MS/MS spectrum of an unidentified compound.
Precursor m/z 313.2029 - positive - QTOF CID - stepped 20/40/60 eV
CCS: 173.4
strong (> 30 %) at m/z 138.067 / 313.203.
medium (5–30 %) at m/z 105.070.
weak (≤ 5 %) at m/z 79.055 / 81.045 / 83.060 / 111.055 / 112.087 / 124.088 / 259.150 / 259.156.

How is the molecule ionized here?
[M+H]+
Neutral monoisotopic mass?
312.1950
Can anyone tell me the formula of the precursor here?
C18H25N4O+
Any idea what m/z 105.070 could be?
C8H9+
What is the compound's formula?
C18H24N4O
Rings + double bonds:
9
Proposed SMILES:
C(C)(NCc1cccnc1N1CCOCC1)c1ccncc1C
